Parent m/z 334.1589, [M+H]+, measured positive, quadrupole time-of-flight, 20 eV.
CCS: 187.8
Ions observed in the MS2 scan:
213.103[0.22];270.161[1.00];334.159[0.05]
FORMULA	C17H23N3O2S
GROUPS	amide; benzene ring; pyrazole
SMILES	Cc1cc(C)cc(-n2nc(C(=O)NCC(C)S(C)=O)cc2C)c1
